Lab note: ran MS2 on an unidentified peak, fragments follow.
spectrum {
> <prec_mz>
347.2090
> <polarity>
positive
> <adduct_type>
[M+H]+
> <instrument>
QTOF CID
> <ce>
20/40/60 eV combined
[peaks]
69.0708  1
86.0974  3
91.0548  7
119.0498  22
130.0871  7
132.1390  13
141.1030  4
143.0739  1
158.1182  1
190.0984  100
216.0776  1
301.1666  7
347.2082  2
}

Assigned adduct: [M+H]+. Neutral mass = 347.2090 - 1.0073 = 346.2017 Da.
The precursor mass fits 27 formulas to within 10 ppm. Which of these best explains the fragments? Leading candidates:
C15H27FN4O4 +0.3 ppm, 100%
C18H26N4O3 +3.6 ppm, 100%
C14H30F3N2O2P +5.8 ppm, 98%
C12H27N8O2P +6.5 ppm, 99%
C11H23FN10O2 +8.0 ppm, 99%
Equal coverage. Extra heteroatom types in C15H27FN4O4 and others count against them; C18H26N4O3 stands (+3.6 ppm, RDBE 8).
Fragments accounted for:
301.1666 C16H21N4O2+, loss of ethanol (C2H6O)
190.0984 C10H12N3O+, loss of C8H15NO2
141.1030 C7H13N2O+, loss of C11H14N2O2
132.1390 C7H18NO+, loss of C11H9N3O2
130.0871 C6H12NO2+, loss of C12H15N3O
91.0548 C7H7+, loss of C11H20N4O3
86.0974 C5H12N+, loss of C13H15N3O3
The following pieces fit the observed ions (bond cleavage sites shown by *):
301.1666 *CC(NC(=O)NCc1noc(-c2ccccc2C)n1)C(C)C
190.0984 *NCc1noc(-c2ccccc2C)n1
141.1030 *CNC(=O)NC(C*)C(C)C
132.1390 *NC(COCC)C(C)C
Assigned: 3-(1-ethoxy-3-methylbutan-2-yl)-1-{[5-(2-methylphenyl)-1,2,4-oxadiazol-3-yl]methyl}urea / C18H26N4O3 / CCOCC(NC(=O)NCc1noc(-c2ccccc2C)n1)C(C)C
